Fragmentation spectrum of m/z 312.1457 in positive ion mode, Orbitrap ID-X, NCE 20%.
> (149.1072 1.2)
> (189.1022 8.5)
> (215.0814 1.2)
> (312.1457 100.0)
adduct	[M+H]+
neutral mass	311.1382
formula	C16H17N5O2
fragments	189.1022 C11H13N2O+
smiles	COc1ccc(-c2cc(C(=O)Nc3cnn(C)c3)n(C)n2)cc1
